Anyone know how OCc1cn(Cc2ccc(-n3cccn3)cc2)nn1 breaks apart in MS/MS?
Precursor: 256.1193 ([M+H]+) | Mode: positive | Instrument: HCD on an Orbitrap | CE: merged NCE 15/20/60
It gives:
90.0463:4
95.0489:2
103.0540:12
128.0619:15
130.0650:19
145.0648:3
155.0604:2
157.0760:100
